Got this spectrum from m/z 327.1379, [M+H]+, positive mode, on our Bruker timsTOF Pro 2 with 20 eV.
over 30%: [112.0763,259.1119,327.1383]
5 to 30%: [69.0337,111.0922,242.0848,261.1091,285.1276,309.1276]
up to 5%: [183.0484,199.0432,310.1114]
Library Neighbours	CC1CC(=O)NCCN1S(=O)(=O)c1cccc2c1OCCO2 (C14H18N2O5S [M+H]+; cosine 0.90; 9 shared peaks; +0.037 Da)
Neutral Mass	326.1300
Candidate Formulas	C13H16F2N6O2 (+1.1 ppm), C15H22N2O4S (+1.8 ppm), C11H22N2O9 (-5.8 ppm), C11H15F5N6 (+8.5 ppm); 53 CHNOPSFCl formulas within 10 ppm
Formula	C15H22N2O4S
Groups	lactam, methoxy, sulfonamide, benzene ring
Smiles	COCCc1ccc(S(=O)(=O)N2CCNC(=O)CC2C)cc1
